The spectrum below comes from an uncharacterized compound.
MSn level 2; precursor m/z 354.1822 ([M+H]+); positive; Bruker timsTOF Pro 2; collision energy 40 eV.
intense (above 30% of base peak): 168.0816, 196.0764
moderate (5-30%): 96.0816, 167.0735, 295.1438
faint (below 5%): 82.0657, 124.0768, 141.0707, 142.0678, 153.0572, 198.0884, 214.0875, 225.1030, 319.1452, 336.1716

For [M+H]+ the neutral molecule weighs 354.1822 - 1.0073 = 353.1749.
Considering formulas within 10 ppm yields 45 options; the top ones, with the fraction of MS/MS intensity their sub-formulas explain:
C20H23N3O3 +2.8 ppm, 99%
C10H21F2N9O3 +3.9 ppm, 94%
C18H20FN7 -4.2 ppm, 93%
C20H23F4N -4.9 ppm, 93%
C15H21F2N7O -7.5 ppm, 94%
The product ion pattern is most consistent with C20H23N3O3 (mass error +2.8 ppm, RDBE 11).
Going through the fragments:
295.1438 C18H19N2O2+, loss of C2H5NO
196.0764 C13H10NO+, loss of C7H14N2O2
168.0816 C12H10N+, loss of C8H14N2O3
167.0735 C12H9N+, loss of C8H15N2O3
96.0816 C6H10N+, loss of C14H14N2O3
Possible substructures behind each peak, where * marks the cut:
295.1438 *C1(O)CCCN(C(=O)c2cncc(-c3ccc(C)cc3)c2)C1
196.0764 *C(=O)c1cncc(-c2ccc(C)cc2)c1
168.0816 *c1cncc(-c2ccc(C)cc2)c1
167.0735 *c1cncc(-c2ccc(C)cc2)c1
Conclusion: 2-{3-hydroxy-1-[5-(4-methylphenyl)pyridine-3-carbonyl]piperidin-3-yl}acetamide, C20H23N3O3, n1cc(C(=O)N2CCCC(O)(CC(N)=O)C2)cc(-c2ccc(C)cc2)c1.
